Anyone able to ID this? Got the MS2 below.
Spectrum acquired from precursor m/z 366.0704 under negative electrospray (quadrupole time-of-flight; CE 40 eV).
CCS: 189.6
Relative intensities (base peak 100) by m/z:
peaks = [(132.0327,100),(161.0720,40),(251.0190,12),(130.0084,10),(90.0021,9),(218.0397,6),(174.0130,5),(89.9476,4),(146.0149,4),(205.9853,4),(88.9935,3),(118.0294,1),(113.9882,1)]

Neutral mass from [M-H]-: 366.0704 + 1.0073 = 367.0777 Da.
My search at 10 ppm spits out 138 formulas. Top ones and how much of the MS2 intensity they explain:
C12H11F2N9OS +0.4 ppm, 98%
C14H17N5O3S2 +1.1 ppm, 100%
C14H15ClFN7S -1.5 ppm, 98%
C12H19FN3O5PS +2.6 ppm, 98%
C9H12F3N9O2S -2.7 ppm, 98%
Formula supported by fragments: C14H17N5O3S2, +1.1 ppm, RDBE 9.
Fragment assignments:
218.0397 C10H8N3OS-, loss of C4H8N2O2S
205.9853 C8H4N3S2-, loss of C6H12N2O3
174.0130 C8H4N3S-, loss of C6H12N2O3S
90.0021 C2H4NOS-, loss of C12H12N4O2S
The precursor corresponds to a C14H17N5O3S2 species with structure S(CC(=O)NC(=O)NC)c1nnc(Nc2ccccc2OCC)s1.
